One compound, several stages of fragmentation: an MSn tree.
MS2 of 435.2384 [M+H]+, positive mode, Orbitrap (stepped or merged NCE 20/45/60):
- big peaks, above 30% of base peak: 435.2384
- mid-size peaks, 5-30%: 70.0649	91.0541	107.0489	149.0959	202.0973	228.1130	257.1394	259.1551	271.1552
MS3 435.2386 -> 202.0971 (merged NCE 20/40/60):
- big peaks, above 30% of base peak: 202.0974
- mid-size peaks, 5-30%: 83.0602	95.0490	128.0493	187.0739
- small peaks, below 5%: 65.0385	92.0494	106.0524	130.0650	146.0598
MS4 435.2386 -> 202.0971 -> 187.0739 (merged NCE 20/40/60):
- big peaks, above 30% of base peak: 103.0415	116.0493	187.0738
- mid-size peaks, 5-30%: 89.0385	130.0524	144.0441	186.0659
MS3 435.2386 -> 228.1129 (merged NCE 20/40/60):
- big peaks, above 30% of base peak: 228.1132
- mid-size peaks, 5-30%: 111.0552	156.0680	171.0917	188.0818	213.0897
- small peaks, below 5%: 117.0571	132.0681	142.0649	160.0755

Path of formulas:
C25H31N4O3+ -(C14H19NO2)-> C11H12N3O+ -(CH3)-> C10H9N3O+
C25H31N4O3+ -(C12H17NO2)-> C13H14N3O+
formula: C25H30N4O3
smiles: CC(C)c1ccc(OCC(=O)N2CCC(c3nn(C)c(=O)n3-c3ccccc3)CC2)cc1
